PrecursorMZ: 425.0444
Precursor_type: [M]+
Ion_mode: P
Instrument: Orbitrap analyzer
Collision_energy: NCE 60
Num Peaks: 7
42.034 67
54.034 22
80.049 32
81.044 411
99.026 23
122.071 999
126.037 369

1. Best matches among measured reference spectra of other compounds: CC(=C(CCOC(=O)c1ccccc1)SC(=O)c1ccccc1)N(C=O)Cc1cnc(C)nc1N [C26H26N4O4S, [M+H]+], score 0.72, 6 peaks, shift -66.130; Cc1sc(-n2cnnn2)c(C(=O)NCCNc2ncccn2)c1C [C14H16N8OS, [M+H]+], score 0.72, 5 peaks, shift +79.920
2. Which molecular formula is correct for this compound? C12H19N4O7P2S+
3. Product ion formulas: 126.037 C6H8NS+, 122.071 C6H8N3+
4. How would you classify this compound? Diazines / Pyrimidines and pyrimidine derivatives
5. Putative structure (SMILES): Cc1ncc(C[n+]2csc(CCOP(=O)(O)OP(=O)(O)O)c2C)c(N)n1
6. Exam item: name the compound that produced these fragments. thiamine diphosphate
7. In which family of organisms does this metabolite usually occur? Enterobacteriaceae
